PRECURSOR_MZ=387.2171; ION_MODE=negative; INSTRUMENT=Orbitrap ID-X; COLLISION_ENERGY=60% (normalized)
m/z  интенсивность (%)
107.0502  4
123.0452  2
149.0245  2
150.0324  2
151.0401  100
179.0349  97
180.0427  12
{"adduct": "[M-H]-", "formula": "C23H32O5", "precursor_ion": "C23H31O5-", "class": "Organic oxygen compounds > Organooxygen compounds > Carbonyl compounds", "smiles": "CC1(C)C(O)CC=C2C1CCC(C)C2(C)Cc1c(O)cc(CO)c(C=O)c1O", "name": "Myrothecisin D"}
